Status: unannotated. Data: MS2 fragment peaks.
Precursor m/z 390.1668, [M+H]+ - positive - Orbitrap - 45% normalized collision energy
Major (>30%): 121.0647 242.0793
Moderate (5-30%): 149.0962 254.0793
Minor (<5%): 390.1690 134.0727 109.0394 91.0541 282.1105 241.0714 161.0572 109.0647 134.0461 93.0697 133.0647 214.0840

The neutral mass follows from [M+H]+ as 390.1668 - 1.0073 = 389.1595 Da.
Even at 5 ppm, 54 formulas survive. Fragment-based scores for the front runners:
C20H27N3OS2 -0.1 ppm, 98%
C17H23ClF3N5 +0.3 ppm, 99%
C20H19N7O2 -1.3 ppm, 100%
C15H19F4N7O +2.1 ppm, 100%
C19H23N3O6 +2.2 ppm, 98%
Fragment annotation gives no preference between C20H19N7O2 and C15H19F4N7O; C20H19N7O2 is the formula (-1.3 ppm, RDBE 15).
Fragment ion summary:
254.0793 C11H8N7O+, loss of C9H12O
242.0793 C10H8N7O+, loss of C10H12O
149.0962 C10H13O+, loss of C10H7N7O
134.0727 C9H10O+, loss of C11H10N7O
121.0647 C8H9O+, loss of C12H11N7O; methoxybenzyl
Fragmentation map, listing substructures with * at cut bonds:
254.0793 *Cn1ncc2c1nc(N)n1nc(-c3ccco3)nc21
242.0793 *n1ncc2c1nc(N)n1nc(-c3ccco3)nc21
149.0962 *CCCc1ccc(OC)cc1
134.0727 *CCc1ccc(OC)cc1
Ontology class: Organoheterocyclic compounds / Triazolopyrimidines
Record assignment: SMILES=COc1ccc(CCCn2ncc3c2nc(N)n2nc(-c4ccco4)nc32)cc1; formula=C20H19N7O2
